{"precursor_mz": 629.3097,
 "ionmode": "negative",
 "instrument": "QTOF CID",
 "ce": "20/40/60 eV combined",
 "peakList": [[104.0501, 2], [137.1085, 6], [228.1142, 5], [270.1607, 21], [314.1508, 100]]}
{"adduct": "[2M-H]-", "formula": "C17H21N3O3", "groups": "carboxylic acid; amide; benzene ring; pyrazole", "smiles": "C(=O)(NCc1cccc(C(=O)O)c1)c1c(C)nn(CCC)c1C"}
